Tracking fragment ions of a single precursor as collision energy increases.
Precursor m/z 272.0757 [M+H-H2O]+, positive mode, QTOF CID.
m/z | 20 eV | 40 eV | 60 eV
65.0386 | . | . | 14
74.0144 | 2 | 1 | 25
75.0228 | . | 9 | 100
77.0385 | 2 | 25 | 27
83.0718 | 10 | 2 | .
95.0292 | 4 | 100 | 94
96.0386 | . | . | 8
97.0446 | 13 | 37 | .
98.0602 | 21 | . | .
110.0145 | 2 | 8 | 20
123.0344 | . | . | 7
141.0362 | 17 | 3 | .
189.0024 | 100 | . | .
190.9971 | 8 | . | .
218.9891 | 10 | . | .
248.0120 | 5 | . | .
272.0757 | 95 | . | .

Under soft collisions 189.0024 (C7H6FO3S+) leads; under hard collisions 75.0228 (C6H3+) leads.
1. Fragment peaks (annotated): 189.0024 C7H6FO3S+; 98.0602 C5H8NO+; 97.0446 C6H6F+; 95.0292 C6H4F+; 83.0718 C5H9N+; 77.0385 C6H5+; 75.0228 C6H3+; 74.0144 C6H2+
2. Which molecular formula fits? C12H16FNO4S
3. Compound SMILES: COc1ccc(F)cc1S(=O)(=O)NCC1CCCO1
